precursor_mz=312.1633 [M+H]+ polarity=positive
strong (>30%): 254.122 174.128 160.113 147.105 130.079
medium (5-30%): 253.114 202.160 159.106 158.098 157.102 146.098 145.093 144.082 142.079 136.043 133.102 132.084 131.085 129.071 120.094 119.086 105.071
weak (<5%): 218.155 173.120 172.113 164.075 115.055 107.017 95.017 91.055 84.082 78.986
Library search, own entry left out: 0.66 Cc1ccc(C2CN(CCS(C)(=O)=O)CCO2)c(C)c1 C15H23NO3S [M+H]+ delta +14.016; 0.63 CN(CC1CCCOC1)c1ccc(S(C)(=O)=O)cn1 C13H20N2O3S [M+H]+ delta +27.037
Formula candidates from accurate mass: C16H23ClFN3 (-1.4 ppm), C16H25NO3S (+1.6 ppm), C14H22FN5S (-6.3 ppm); 24 CHNOPSFCl formulas within 10 ppm
Give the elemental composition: C16H25NO3S
What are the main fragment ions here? 254.122 C13H20NO2S+, 147.105 C10H13N+, 130.079 C10H10+
Structure, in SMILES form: Cc1ccc(C)c(C2CN(CCS(C)(=O)=O)C(C)CO2)c1
Which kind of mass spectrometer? Bruker timsTOF Pro 2
Energy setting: 40 eV
CCS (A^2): 175.1
